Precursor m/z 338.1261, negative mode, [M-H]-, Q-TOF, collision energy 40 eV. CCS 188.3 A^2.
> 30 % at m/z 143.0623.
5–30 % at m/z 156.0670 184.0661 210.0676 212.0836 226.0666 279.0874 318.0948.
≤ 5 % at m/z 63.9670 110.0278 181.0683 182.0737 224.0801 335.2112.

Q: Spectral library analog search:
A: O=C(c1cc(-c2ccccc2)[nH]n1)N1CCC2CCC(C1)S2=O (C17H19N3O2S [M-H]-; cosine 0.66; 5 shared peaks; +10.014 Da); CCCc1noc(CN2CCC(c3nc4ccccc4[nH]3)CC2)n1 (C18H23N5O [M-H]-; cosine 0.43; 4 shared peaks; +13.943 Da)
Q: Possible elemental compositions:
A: C17H17N5O3 (+0.7 ppm), C13H25NO7S (-5.3 ppm), C7H18ClF4N9 (+7.1 ppm), C15H16F3N5O (+7.9 ppm); 49 CHNOPSFCl formulas within 10 ppm
Q: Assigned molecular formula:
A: C17H17N5O3
Q: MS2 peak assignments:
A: 212.0836 C12H10N3O-; 210.0676 C12H8N3O-; 143.0623 C9H7N2-
Q: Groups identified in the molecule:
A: amide; benzene ring; morpholine; pyrazole
Q: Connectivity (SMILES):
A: Cc1noc(C2COCCN2C(=O)c2cc(-c3ccccc3)[nH]n2)n1
Q: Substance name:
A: 3-(3-methyl-1,2,4-oxadiazol-5-yl)-4-(5-phenyl-1H-pyrazole-3-carbonyl)morpholine
